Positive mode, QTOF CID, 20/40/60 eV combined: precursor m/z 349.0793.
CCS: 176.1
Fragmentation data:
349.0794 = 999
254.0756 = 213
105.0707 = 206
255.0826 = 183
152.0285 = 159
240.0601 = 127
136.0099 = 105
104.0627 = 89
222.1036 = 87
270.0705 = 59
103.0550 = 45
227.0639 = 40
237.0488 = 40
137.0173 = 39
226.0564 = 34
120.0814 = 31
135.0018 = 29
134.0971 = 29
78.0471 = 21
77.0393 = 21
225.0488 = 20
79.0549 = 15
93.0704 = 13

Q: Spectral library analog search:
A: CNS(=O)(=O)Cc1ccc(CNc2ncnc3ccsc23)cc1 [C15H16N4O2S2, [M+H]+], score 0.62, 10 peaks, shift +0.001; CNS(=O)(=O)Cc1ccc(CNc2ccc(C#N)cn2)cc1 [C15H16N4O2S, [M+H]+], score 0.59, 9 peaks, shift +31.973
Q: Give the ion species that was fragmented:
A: [M+H]+
Q: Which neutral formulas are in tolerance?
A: C15H16N4O2S2 (+1.6 ppm), C18H15F2O3P (-1.9 ppm), C9H14Cl2N10O (-2.5 ppm), C14H21Cl2F3S (+7.8 ppm), C20H16N2S2 (-10.0 ppm); 119 CHNOPSFCl formulas within 10 ppm
Q: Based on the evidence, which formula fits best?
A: C15H16N4O2S2
Q: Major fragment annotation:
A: 255.0826 C14H13N3S+; 254.0756 C14H12N3S+; 240.0601 C13H10N3S+; 152.0285 C6H6N3S+; 105.0707 C8H9+
Q: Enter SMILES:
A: N(C)S(=O)(=O)Cc1ccccc1CNc1ncnc2ccsc12
